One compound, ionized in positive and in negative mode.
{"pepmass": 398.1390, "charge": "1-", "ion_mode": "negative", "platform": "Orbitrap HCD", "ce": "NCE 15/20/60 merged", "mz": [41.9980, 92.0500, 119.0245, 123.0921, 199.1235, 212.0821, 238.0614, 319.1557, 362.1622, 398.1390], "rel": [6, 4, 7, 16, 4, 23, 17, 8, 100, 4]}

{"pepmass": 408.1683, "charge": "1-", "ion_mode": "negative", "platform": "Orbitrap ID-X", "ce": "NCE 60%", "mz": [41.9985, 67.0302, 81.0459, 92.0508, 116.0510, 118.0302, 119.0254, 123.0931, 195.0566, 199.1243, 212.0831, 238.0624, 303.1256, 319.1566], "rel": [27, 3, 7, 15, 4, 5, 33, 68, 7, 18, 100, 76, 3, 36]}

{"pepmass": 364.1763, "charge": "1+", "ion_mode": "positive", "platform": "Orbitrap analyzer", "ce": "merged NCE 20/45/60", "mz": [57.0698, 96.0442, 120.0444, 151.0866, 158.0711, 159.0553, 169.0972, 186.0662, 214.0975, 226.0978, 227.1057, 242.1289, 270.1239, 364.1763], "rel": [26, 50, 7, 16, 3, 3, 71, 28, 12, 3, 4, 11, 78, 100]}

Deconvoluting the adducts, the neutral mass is 363.1696 from 398.1390 as [M+Cl]-; 363.1701 from 408.1683 as [M+HCOO]-; 363.1690 from 364.1763 as [M+H]+.
- Molecular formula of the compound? C20H21N5O2
- For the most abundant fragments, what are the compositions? from the [M+H]+ precursor, 270.1239 C15H16N3O2+, 214.0975 C12H12N3O+, 186.0662 C10H8N3O+, 151.0866 C8H11N2O+, 57.0698 C4H9+
- Tentative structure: c1cc(NC(=O)c2cccc(NC(=O)c3cc(C(C)(C)C)[nH]n3)c2)ccn1
